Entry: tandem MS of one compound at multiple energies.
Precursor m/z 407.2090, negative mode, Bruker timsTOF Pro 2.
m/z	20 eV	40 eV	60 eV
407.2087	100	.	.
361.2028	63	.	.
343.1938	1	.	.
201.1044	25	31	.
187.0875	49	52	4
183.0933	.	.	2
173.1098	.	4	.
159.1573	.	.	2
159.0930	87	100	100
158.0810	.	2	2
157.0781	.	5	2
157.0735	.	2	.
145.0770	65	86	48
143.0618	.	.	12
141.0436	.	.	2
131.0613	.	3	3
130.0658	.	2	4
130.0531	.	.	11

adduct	[M+HCOO]-
fragments	361.2028 C22H25N4O-; 201.1044 C12H13N2O-; 187.0875 C11H11N2O-; 159.0930 C10H11N2-; 145.0770 C9H9N2-; 143.0618 C9H7N2-
formula	C22H26N4O
smiles	c1(C)cc2c(cc1C)ncn2CC(O)Cn1c(CCC)nc2ccccc21
